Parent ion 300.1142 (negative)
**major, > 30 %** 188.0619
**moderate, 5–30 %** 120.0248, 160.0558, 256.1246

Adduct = [M-H]-
Candidate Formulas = C11H25ClNO4P (+1.7 ppm), C8H20FN5O4S (-1.7 ppm), C10H21ClFN3O4 (+3.4 ppm), C16H16FN3O2 (-3.9 ppm); 18 CHNOPSFCl formulas within 5 ppm
Formula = C16H16FN3O2
Groups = carboxylic acid; benzene ring; piperidine; aryl fluoride
Smiles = C1CCC(C(=O)O)CN1c1ccc(-c2ccc(F)cc2)nn1
Name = 1-[6-(4-fluorophenyl)pyridazin-3-yl]piperidine-3-carboxylic acid
Instrument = Orbitrap ID-X
Collision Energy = NCE 60
